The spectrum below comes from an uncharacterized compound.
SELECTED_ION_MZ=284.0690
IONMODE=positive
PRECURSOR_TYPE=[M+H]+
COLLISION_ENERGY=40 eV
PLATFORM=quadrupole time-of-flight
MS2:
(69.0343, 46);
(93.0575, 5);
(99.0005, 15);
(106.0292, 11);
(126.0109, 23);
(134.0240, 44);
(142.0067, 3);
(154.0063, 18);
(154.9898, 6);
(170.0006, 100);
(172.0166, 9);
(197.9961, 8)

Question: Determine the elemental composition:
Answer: C13H14ClNO4
Question: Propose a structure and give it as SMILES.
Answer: O=C(CC1CCOC1)Nc1ccc(Cl)c(C(=O)O)c1
